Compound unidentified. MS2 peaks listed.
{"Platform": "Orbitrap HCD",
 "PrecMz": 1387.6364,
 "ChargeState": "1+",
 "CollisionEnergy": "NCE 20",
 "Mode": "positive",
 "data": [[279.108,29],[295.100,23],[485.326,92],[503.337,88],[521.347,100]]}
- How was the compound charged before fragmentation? [M+H]+
- Exact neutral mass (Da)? 1386.6303
- Composition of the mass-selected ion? C63H103O33+
- Peak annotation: 279.108 C11H19O8+
- Which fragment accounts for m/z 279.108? C11H19O8+
- Precursor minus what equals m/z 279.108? C52H84O25
- Composition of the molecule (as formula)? C63H102O33
- Number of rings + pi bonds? 13
- Which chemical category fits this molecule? Prenol lipids
- What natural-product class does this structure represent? Terpenoids > Triterpenoids
- What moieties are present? ester, alcohol, glycoside
- Please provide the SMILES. CC1OC(OC2C(OC(=O)C34CCC(C)(C)CC3C3=CCC5C6(C)CC(O)C(OC7OC(COC8OC(CO)C(O)C(O)C8O)C(O)C(O)C7O)C(CO)(CO)C6CCC5(C)C3(C)CC4O)OCC(O)C2O)C(O)C(O)C1OC1OCC(O)C(OC2OCC(O)(CO)C2O)C1O
- Which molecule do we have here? platycodin D3
- Dominant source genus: Platycodon
